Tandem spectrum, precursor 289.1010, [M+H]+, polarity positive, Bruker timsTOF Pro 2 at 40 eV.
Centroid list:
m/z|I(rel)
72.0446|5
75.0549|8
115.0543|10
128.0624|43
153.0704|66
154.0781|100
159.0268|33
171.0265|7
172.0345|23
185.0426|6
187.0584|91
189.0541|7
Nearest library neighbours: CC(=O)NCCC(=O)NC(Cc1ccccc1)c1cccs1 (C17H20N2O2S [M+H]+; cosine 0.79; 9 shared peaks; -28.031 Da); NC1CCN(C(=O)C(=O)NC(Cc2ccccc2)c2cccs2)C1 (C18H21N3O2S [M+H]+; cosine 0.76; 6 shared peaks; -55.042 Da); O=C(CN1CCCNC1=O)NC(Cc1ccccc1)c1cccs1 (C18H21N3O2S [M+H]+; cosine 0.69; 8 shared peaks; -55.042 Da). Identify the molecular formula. C15H16N2O2S. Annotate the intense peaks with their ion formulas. 187.0584 C12H11S+; 172.0345 C11H8S+; 159.0268 C10H7S+; 128.0624 C10H8+; 75.0549 C2H7N2O+. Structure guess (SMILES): CNC(=O)NC(=O)C(C)Sc1ccc2ccccc2c1.
